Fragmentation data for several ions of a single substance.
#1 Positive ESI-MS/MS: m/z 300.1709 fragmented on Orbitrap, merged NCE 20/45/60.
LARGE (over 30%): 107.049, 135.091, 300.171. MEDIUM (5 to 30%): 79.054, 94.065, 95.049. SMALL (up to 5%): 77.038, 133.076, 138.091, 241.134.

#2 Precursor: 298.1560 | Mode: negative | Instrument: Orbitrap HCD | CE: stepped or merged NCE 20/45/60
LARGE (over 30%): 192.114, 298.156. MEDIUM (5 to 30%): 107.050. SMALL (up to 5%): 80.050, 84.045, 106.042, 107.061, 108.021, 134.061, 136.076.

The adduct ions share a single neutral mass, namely 299.1636 from 300.1709 as [M+H]+; 299.1633 from 298.1560 as [M-H]-.
Q: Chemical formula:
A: C17H21N3O2
Q: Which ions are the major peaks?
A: from the [M-H]- precursor, 192.114 C10H14N3O-; 136.076 C8H10NO-; 107.050 C7H7O-; 84.045 C4H6NO-
Q: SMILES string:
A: CN(Cc1cccc(O)c1)C(=O)C1CCc2cnn(C)c2C1
